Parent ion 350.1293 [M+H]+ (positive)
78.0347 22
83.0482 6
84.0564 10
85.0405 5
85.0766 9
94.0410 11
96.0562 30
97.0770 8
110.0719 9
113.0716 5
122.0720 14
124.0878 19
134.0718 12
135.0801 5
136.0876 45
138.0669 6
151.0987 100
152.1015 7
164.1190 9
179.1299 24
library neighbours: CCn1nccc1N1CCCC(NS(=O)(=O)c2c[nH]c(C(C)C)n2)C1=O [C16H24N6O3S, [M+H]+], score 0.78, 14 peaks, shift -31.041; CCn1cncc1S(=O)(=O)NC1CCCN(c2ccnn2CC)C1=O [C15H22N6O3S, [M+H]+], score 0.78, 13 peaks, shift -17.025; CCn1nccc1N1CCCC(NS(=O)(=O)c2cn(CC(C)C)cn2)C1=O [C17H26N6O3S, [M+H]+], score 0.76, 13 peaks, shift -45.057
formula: C15H19N5O3S
smiles: CCn1nccc1N1CCCC(NS(=O)(=O)c2ccccn2)C1=O
instrument: Bruker timsTOF Pro 2
collision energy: 60 eV
ccs: 176.9
